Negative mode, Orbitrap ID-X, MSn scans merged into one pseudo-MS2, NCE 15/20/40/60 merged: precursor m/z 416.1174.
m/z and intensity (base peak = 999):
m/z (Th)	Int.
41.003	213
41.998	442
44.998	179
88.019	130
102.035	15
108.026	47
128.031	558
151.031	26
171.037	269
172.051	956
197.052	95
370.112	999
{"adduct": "[M+HCOO]-", "candidate_formulas": "C18H15F2N5O2 (-0.5 ppm), C11H21F4NO8 (-3.1 ppm), C15H16F3N5O3 (-3.6 ppm), C13H23F6NS2 (+4.3 ppm); 52 CHNOPSFCl formulas within 5 ppm", "formula": "C18H15F2N5O2", "fragments": "370.112 C18H14F2N5O2-; 172.051 C9H6N3O-; 128.031 C6H4F2N-; 41.998 CNO-; 41.003 C2HO-", "neutral_losses": "CH2O2 (formic acid from the adduct) to 370.112", "smiles": "O=C(NCCn1nc(-c2cccnc2)ccc1=O)Nc1ccc(F)cc1F"}
